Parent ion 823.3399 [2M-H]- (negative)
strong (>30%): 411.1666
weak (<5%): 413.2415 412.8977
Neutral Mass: 412.1747
Formula: C21H24N4O5
Rdbe: 12
Instrument: Bruker timsTOF Pro 2
Collision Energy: 20 eV
Ccs: 284.0
